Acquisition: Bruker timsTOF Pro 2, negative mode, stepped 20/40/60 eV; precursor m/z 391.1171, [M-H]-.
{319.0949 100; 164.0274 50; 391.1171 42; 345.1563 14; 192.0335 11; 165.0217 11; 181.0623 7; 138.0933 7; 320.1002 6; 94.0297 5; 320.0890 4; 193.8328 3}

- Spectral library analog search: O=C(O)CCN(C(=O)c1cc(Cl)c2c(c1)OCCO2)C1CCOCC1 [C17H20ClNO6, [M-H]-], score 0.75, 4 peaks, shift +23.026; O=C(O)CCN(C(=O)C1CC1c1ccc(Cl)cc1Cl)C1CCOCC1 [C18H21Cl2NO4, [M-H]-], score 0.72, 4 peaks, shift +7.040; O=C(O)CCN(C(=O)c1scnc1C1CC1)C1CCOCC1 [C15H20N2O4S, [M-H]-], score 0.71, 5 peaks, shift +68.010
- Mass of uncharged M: 392.1251
- Formula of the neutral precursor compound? C18H21ClN4O4
- Translate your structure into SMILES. Cc1c(C(=O)N(CCC(=O)O)C2CCOCC2)nnn1-c1ccccc1Cl
